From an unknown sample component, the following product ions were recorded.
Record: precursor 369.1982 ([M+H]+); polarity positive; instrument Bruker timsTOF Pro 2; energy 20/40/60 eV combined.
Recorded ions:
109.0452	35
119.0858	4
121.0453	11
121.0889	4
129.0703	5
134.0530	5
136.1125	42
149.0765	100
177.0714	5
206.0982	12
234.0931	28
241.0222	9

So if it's [M+H]+, the molecule itself is 369.1982 - 1.0073 = 368.1909 Da.
Taking C22H25FN2O2 from the 52 candidates at 10 ppm (+2.5 ppm error, RDBE 11).
Product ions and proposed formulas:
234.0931 C13H13FNO2+, loss of C9H13N
206.0982 C12H13FNO+, loss of C10H13NO
149.0765 C10H10F+, loss of C12H16N2O2
136.1125 C9H14N+, loss of C13H12FNO2
109.0452 C7H6F+, loss of C15H20N2O2; fluorobenzyl
Fragment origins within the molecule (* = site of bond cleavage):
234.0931 *C(=O)CNC(=O)C1(c2cccc(F)c2)CCC1
206.0982 *CNC(=O)C1(c2cccc(F)c2)CCC1
149.0765 *C1(c2cccc(F)c2)CCC1
136.1125 *Nc1c(C)cc(C)cc1C
The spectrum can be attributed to 2-{[1-(3-fluorophenyl)cyclobutyl]formamido}-N-(2,4,6-trimethylphenyl)acetamide, C22H25FN2O2, Cc1cc(C)c(NC(=O)CNC(=O)C2(c3cccc(F)c3)CCC2)c(C)c1.
